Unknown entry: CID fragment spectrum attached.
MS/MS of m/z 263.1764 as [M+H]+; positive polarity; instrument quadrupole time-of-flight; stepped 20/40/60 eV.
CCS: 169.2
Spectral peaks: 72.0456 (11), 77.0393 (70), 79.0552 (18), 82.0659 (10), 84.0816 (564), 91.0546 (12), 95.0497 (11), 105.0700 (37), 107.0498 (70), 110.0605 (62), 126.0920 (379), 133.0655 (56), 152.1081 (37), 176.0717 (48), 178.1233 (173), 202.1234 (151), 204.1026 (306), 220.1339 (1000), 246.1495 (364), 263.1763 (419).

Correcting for [M+H]+, the parent compound comes out at 263.1764 - 1.0073 = 262.1691 Da.
Within 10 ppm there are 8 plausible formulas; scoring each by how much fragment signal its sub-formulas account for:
C12H23FN2O3 -0.6 ppm, 29%
C8H22N8S +1.2 ppm, 68%
C15H22N2O2 +3.8 ppm, 99%
C10H23ClN6 +7.1 ppm, 80%
C8H19FN8O +9.7 ppm, 43%
C10H23ClN6 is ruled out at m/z 152.1081, a fragment that C15H22N2O2 explains as C9H14NO+.
Formula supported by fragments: C15H22N2O2, +3.8 ppm, RDBE 6.
Formulas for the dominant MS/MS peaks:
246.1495 C15H20NO2+, loss of ammonia (H3N)
220.1339 C13H18NO2+, loss of C2H5N
204.1026 C12H14NO2+, loss of C3H9N
126.0920 C7H12NO+, loss of C8H11NO
84.0816 C5H10N+, loss of C10H13NO2; tetrahydropyridinium (piperidine type)
Bond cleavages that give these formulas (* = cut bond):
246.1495 *C(C)CC(=O)N1CCC(Oc2ccccc2)CC1
220.1339 *CC(=O)N1CCC(Oc2ccccc2)CC1
204.1026 *C(=O)N1CCC(Oc2ccccc2)CC1
126.0920 *CC(=O)N1CCC(*)CC1
Structure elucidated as CC(N)CC(=O)N1CCC(Oc2ccccc2)CC1; its formula is C15H22N2O2.
